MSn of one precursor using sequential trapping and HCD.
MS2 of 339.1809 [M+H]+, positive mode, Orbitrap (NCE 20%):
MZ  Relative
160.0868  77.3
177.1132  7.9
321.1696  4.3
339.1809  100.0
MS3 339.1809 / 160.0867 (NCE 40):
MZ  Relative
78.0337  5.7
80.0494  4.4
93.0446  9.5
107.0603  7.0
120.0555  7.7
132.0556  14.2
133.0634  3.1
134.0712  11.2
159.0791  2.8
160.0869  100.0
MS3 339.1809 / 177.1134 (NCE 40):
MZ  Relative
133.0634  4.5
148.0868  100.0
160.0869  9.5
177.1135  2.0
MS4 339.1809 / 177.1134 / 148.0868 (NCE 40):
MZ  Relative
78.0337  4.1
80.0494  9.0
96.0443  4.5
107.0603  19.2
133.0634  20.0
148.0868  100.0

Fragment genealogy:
C19H23N4O2+, minus C10H13NO2 gives C9H10N3+
C19H23N4O2+, minus C10H10O2 gives C9H13N4+, minus CH3N gives C8H10N3+
FORMULA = C19H22N4O2
SMILES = CCOc1ccc(CC(=O)NCCc2nc3cccnc3n2C)cc1
NAME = 2-(4-ETHOXYPHENYL)-N-(2-{3-METHYL-3H-IMIDAZO[4,5-B]PYRIDIN-2-YL}ETHYL)ACETAMIDE
